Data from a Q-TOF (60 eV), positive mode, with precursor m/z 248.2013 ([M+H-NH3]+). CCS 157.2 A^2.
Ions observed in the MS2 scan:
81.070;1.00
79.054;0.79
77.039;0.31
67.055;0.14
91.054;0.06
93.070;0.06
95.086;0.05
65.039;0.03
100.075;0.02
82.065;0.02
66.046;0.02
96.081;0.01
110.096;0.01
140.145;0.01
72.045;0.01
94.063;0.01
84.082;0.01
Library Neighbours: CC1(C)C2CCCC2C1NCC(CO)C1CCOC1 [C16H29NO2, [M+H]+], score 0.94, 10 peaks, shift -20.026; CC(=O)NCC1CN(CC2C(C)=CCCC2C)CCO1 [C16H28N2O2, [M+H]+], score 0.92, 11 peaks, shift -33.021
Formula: C16H28N2O
Fragments: 95.086 C7H11+; 93.070 C7H9+; 91.054 C7H7+; 81.070 C6H9+; 79.054 C6H7+; 77.039 C6H5+; 67.055 C5H7+
Smiles: NC1CCC(C(=O)N2CCCCC2C2CCC2)CC1
Name: (1r,4r)-4-(2-cyclobutylpiperidine-1-carbonyl)cyclohexan-1-amine
